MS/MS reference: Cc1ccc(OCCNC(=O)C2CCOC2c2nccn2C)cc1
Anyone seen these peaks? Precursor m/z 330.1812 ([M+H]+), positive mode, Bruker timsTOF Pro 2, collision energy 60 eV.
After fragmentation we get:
107.0606 <100%> <C6H7N2+>
122.0839 <75%> <C7H10N2+>
121.0762 <65%> <C7H9N2+>
123.0918 <57%> <C7H11N2+>
135.0910 <50%> <C8H11N2+>
120.0680 <43%> <C7H8N2+>
133.0763 <35%> <C8H9N2+>
91.0546 <31%> <C7H7+>
111.0557 <26%> <C5H7N2O+>
119.0606 <25%> <C7H7N2+>
83.0607 <23%> <C4H7N2+>
153.1027 <16%> <C8H13N2O+>
81.0450 <15%> <C4H5N2+>
109.0397 <14%> <C5H5N2O+>
95.0612 <13%> <C5H7N2+>
97.0287 <12%> <C5H5O2+>
96.0684 <9%> <C5H8N2+>
105.0705 <9%> <C8H9+>
115.0544 <6%> <C9H7+>
151.0870 <6%> <C8H11N2O+>
Ion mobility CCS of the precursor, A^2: 180.3
